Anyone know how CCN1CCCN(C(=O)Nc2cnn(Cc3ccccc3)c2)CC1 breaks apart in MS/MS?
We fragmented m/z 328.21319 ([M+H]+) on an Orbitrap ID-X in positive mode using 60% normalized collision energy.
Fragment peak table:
129.13814; 1000 <C7H17N2+> / 127.12253; 106 <C7H15N2+> / 127.08610; 82 <C6H11N2O+> / 101.10690; 358 <C5H13N2+> / 91.05382; 69 <C7H7+> / 86.09603; 489 <C5H12N+> / 84.08038; 71 <C5H10N+> / 72.08040; 238 <C4H10N+> / 58.06484; 598 <C3H8N+> / 56.04921; 29 <C3H6N+> / 44.04931; 72 <C2H6N+>
